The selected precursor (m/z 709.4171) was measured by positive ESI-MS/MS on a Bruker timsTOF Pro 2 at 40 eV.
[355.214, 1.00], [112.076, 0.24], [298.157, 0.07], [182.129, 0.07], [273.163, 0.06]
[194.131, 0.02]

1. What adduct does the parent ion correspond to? [2M+H]+
2. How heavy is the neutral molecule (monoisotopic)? 354.2056
3. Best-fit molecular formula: C20H26N4O2
4. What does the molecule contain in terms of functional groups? amide, tertiary amine, benzene ring, morpholine, imidazole
5. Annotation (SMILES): CN1CCOC(CNC(=O)C2(c3ccccc3)CC2)C1c1cncn1C
